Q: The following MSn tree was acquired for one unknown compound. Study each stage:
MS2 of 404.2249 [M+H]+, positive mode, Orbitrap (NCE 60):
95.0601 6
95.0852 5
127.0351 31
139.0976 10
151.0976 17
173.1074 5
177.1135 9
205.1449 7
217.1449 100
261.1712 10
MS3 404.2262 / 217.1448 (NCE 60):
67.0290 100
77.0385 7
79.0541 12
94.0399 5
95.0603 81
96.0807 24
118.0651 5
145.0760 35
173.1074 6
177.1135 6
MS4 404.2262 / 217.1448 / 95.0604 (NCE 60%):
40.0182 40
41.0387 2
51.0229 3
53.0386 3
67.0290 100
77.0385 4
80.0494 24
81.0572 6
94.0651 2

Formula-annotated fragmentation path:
C21H28F2N5O+, minus C9H11F2NO gives C12H17N4+
Determine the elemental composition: C21H27F2N5O. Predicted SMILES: CCNc1cc(N2CCCC(CCC(=O)NCc3cc(F)cc(F)c3)C2)ncn1.
